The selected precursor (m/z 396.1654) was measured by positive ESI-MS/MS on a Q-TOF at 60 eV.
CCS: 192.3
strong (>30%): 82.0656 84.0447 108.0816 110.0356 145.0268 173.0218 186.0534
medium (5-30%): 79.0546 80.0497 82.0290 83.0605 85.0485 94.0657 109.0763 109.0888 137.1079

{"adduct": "[M+H]+", "neutral_mass": "395.1569", "precursor_ion": "C18H21F3N5O2+", "fragments": "145.0268 C7H4F3+; 84.0447 C4H6NO+; 82.0656 C5H8N+", "formula": "C18H20F3N5O2", "rdbe": "10", "groups": "amide; benzene ring; piperidine; trifluoromethyl", "smiles": "CN(C(=O)c1ccc(C(F)(F)F)cc1)C1CCN(C(=O)c2cn(C)nn2)CC1", "name": "N-methyl-N-[1-(1-methyl-1H-1,2,3-triazole-4-carbonyl)piperidin-4-yl]-4-(trifluoromethyl)benzamide"}
